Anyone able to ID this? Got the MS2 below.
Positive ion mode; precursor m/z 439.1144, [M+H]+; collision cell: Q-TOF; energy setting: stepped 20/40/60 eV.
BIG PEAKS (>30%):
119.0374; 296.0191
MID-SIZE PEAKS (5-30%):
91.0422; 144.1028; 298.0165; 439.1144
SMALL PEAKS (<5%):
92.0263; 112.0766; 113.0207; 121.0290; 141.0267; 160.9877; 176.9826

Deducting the [M+H]+ adduct from the precursor gives 439.1144 - 1.0073 = 438.1071 Da.
Of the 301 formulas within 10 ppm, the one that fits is C20H20F2N2O5S (+2.3 ppm, RDBE 11).
Breaking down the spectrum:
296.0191 C13H8F2NO3S+, loss of C7H13NO2
144.1028 C7H14NO2+, loss of C13H7F2NO3S
113.0207 C6H3F2+, loss of C14H18N2O5S
91.0422 C6H5N+, loss of C14H16F2NO5S
Solution: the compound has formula C20H20F2N2O5S and SMILES COC(=O)C1CCN(C(=O)c2ccc(NS(=O)(=O)c3ccc(F)c(F)c3)cc2)CC1.
